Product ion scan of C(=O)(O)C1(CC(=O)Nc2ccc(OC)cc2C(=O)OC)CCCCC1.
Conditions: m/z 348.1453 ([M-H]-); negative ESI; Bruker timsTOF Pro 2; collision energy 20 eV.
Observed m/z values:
SMALL PEAKS, below 5%	150.0201; 257.1056
MID-SIZE PEAKS, 5-30%	272.1290 [C16H18NO3-]; 330.1342 [C18H20NO5-]
BIG PEAKS, above 30% of base peak	165.0432 [C8H7NO3-]; 167.0713 [C9H11O3-]; 180.0665 [C9H10NO3-]; 316.1188 [C17H18NO5-]; 348.1450 [C18H22NO6-]
Ion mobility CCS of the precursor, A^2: 183.7
